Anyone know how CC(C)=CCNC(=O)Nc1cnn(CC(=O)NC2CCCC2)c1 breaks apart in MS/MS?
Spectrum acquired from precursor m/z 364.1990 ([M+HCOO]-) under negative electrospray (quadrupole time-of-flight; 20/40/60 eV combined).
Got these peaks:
+++ [> 30 %] at m/z 207.126, 318.194.
++ [5–30 %] at m/z 233.105.
+ [≤ 5 %] at m/z 81.034, 96.058, 250.131.
Collision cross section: 195.8
